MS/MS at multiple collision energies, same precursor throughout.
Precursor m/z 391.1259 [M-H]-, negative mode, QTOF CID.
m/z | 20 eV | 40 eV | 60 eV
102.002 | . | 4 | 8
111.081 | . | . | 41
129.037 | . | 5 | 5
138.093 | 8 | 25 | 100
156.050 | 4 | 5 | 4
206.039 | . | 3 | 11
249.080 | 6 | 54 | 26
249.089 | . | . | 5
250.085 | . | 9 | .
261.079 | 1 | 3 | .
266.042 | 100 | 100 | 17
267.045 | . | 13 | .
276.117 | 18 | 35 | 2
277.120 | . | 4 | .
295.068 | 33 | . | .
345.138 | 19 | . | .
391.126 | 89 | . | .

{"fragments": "345.138 C19H22ClN2O2-, 295.068 C14H16ClN2OS-, 266.042 C13H13ClNOS-, 249.080 C13H14ClN2O-, 111.081 C7H11O-", "formula": "C20H25ClN2O2S", "smiles": "O=C(NCC1(c2ccc(Cl)cc2)CC1)C1CSCN1C(=O)C1CCCC1"}
